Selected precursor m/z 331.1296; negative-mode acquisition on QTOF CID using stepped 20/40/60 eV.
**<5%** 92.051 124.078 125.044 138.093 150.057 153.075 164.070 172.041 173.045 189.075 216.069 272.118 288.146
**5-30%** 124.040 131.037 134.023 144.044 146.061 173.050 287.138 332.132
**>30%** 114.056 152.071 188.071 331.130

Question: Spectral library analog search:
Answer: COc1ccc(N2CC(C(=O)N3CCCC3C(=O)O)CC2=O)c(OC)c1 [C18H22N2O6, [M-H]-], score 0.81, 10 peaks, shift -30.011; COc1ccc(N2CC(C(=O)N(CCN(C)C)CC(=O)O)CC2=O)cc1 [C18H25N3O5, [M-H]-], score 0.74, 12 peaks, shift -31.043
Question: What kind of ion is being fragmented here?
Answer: [M-H]-
Question: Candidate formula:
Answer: C17H20N2O5
Question: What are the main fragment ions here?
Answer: 188.071 C11H10NO2-; 152.071 C8H10NO2-; 114.056 C5H8NO2-
Question: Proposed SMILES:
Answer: COc1ccc(N2CC(C(=O)N3CCCC3C(=O)O)CC2=O)cc1
